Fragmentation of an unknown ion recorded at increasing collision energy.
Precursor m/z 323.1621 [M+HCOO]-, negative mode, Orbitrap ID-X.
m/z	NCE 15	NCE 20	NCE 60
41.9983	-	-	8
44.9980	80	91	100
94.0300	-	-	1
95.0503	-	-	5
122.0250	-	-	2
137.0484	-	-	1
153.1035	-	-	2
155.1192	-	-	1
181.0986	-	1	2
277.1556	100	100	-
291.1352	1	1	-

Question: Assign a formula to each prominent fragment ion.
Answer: 277.1556 C15H21N2O3-
Question: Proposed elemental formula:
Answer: C15H22N2O3
Question: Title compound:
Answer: N-cyclohexyl-2-[(2,4-dimethylfuran-3-yl)formamido]acetamide
Question: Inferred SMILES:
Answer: Cc1coc(C)c1C(=O)NCC(=O)NC1CCCCC1
